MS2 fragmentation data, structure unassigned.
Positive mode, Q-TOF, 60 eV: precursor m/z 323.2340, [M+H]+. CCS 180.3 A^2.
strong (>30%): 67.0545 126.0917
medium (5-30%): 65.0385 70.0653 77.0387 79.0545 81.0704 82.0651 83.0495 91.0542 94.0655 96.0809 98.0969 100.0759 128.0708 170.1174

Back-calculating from [M+H]+, 323.2340 - 1.0073 yields a neutral mass of 322.2267 Da.
The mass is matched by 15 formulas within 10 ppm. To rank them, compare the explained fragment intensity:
C18H30N2O3 +3.4 ppm, 100%
C12H31N6O2P +6.6 ppm, 85%
C11H27FN8O2 +8.1 ppm, 85%
C11H30N8OS +1.2 ppm, 80%
Assigned: C18H30N2O3; ppm error +3.4; rings + double bonds 5.
Going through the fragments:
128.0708 C6H10NO2+, loss of C12H21NO
126.0917 C7H12NO+, loss of C11H19NO2
100.0759 C5H10NO+, loss of C13H21NO2; methylene-morpholinium
98.0969 C6H12N+, loss of C12H19NO3
83.0495 C5H7O+, loss of C13H24N2O2
82.0651 C5H8N+, loss of C13H23NO3
81.0704 C6H9+, loss of C12H22N2O3
79.0545 C6H7+, loss of C12H24N2O3
67.0545 C5H7+, loss of C13H24N2O3
Give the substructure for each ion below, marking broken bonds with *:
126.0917 *CC(*)CN1CCOCC1
100.0759 *CN1CCOCC1
83.0495 *CC1CCC(*)O1
82.0651 *CC1(CN*)CC1
So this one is rac-(2R,5S)-N-{[1-(cyclopropylmethyl)cyclopropyl]methyl}-5-[(morpholin-4-yl)methyl]oxolane-2-carboxamide, C18H30N2O3, with SMILES O=C(NCC1(CC2CC2)CC1)C1CCC(CN2CCOCC2)O1.
